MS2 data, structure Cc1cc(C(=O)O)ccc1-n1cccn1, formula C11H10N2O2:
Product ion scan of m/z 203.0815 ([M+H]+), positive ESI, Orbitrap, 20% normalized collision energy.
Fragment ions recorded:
0-5%	132.0808
5-30%	159.0916
30-100%	203.0815
